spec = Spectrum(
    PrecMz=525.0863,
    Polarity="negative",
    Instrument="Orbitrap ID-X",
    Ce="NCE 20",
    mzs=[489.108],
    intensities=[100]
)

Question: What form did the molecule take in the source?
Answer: [M+Cl]-
Question: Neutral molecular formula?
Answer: C24H21F3N2O4S
Question: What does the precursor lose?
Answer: ClH (hydrogen chloride) to 489.108
Question: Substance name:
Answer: TBOPP
Question: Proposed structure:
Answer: c1cc(-c2cccc(C(F)(F)F)c2)ccc1C(=O)Cn1cc(S(=O)(=O)N2CCCC2)ccc1=O
